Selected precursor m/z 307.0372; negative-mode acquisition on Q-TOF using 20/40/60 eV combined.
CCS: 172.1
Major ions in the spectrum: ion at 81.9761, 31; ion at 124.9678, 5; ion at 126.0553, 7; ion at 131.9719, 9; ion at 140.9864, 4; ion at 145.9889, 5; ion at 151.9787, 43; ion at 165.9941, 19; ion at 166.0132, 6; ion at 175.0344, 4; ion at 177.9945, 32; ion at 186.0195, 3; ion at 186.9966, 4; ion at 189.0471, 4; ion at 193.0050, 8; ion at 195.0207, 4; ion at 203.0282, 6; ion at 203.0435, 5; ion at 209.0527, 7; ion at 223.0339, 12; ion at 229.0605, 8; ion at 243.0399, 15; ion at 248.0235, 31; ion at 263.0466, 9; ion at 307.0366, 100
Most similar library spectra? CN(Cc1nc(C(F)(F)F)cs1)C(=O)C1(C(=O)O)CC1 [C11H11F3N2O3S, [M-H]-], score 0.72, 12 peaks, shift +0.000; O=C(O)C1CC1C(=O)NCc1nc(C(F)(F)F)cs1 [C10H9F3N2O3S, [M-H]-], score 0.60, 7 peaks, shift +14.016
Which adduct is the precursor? [M-H]-
Candidate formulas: C11H11F3N2O3S (+0.7 ppm), C14H10F2N2O2S (+4.5 ppm), C13H12ClF3O3 (+5.7 ppm), C10H17N2O3PS2 (+8.6 ppm), C9H19ClFO4PS (+9.9 ppm); 85 CHNOPSFCl formulas within 10 ppm
Neutral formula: C11H11F3N2O3S
Determine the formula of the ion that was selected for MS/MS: C11H10F3N2O3S-
Q: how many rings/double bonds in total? 6
Structure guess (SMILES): CN(Cc1nc(C(F)(F)F)cs1)C(=O)C1CC1C(=O)O
What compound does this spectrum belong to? 2-[methyl({[4-(trifluoromethyl)-1,3-thiazol-2-yl]methyl})carbamoyl]cyclopropane-1-carboxylic acid
